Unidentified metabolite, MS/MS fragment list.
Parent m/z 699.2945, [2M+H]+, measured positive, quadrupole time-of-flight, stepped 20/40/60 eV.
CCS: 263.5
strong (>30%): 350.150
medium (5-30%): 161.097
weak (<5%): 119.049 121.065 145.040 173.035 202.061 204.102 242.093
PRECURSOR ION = C40H39N6O6+
FRAGMENTS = 350.150 C20H20N3O3+; 173.035 C9H5N2O2+; 161.097 C11H13O+
FORMULA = C20H19N3O3
RDBE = 13
SMILES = COc1ccccc1C1CCN(C(=O)c2cc(-c3ccccn3)no2)C1
NAME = 2-{5-[3-(2-methoxyphenyl)pyrrolidine-1-carbonyl]-1,2-oxazol-3-yl}pyridine
